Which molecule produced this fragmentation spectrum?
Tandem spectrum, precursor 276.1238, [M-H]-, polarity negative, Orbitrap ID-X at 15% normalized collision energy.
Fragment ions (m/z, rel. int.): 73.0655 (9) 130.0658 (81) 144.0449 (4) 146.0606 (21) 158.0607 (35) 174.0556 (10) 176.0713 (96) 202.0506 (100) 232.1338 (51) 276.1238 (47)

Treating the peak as [M-H]- leaves a neutral of 276.1238 + 1.0073 = 277.1311 Da.
Formula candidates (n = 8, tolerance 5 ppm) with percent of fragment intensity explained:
C15H19NO4 -1.2 ppm, 100%
C9H20N5O3P +2.5 ppm, 61%
C8H19N7O2S -3.7 ppm, 39%
C8H16FN7O3 +4.4 ppm, 87%
Chosen: C15H19NO4. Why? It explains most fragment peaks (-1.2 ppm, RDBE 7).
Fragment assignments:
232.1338 C14H18NO2-, loss of carbon dioxide (CO2)
202.0506 C11H8NO3-, loss of C4H10O
176.0713 C10H10NO2-, loss of C5H8O2 (Boc group as isobutene + CO2)
158.0607 C10H8NO-, loss of C5H10O3
130.0658 C9H8N-, loss of C6H10O4
For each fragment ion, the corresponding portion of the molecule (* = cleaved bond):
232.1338 *C1CCc2ccccc2N1C(=O)OC(C)(C)C
202.0506 *C(=O)N1c2ccccc2CCC1C(=O)O
176.0713 *N1c2ccccc2CCC1C(=O)O
130.0658 *C1CCc2ccccc2N1*
Our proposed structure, OC(=O)C1CCc2ccccc2N1C(=O)OC(C)(C)C, matches the formula C15H19NO4.
